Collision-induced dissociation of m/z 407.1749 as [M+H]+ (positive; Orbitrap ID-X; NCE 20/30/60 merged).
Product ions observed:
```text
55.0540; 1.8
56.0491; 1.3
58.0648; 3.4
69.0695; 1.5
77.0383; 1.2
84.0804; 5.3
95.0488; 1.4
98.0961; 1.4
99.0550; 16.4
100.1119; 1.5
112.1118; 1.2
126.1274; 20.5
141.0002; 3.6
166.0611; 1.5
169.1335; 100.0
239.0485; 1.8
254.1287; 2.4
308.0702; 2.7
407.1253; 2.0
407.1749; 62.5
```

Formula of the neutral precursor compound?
C19H26N4O4S
Functional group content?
amide; tertiary amine; benzene ring; piperidine
What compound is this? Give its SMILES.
CC1CCN(CCNC(=O)c2nc(CCS(=O)(=O)c3ccccc3)no2)CC1
What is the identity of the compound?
3-[2-(BENZENESULFONYL)ETHYL]-N-[2-(4-METHYLPIPERIDIN-1-YL)ETHYL]-1,2,4-OXADIAZOLE-5-CARBOXAMIDE
